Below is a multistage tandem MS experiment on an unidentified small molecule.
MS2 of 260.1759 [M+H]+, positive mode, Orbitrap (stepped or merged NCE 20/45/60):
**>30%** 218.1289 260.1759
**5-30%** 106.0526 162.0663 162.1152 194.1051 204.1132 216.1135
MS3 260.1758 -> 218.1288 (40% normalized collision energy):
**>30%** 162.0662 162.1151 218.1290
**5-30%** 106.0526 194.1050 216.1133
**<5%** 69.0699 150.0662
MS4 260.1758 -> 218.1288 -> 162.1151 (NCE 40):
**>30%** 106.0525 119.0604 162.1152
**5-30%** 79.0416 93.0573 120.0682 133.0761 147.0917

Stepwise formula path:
C15H22N3O+ -(C3H6)-> C12H16N3O+ -(C2H2NO)-> C10H14N2+
Formula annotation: C15H21N3O. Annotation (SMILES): CC1CN(C(=O)c2ccnc(N3CCC(C)C3)c2)C1.
